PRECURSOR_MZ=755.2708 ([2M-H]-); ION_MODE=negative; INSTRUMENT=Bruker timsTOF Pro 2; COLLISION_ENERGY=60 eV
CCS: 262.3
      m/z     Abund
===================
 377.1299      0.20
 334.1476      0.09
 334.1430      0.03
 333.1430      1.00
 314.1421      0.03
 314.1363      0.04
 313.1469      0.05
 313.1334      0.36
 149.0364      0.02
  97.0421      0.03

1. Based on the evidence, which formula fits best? C19H20F2N2O4
2. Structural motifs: carboxylic acid, alcohol, tertiary amine, benzene ring, piperidine, pyrrolidine, aryl fluoride
3. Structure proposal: O=C(O)c1coc(CN2C3CCC2CC(O)(Cc2ccc(F)cc2F)C3)n1
